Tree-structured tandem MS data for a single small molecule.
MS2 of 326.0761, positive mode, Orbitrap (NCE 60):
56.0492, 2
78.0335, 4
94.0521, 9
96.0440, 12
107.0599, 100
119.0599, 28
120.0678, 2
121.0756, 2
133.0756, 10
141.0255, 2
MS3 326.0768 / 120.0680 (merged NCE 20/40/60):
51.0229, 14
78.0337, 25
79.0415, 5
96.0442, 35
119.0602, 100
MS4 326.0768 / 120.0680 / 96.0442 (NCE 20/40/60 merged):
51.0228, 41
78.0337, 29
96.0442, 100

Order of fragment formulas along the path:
C14H14F2N3O2S+, minus C7H6F2NO2S gives C7H8N2+
Ion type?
[M+H]+
Anyone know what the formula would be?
C14H13F2N3O2S
Can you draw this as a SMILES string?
O=S(=O)(NC1CN(c2ccccn2)C1)c1cc(F)cc(F)c1
Which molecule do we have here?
3,5-difluoro-N-[1-(pyridin-2-yl)azetidin-3-yl]benzene-1-sulfonamide
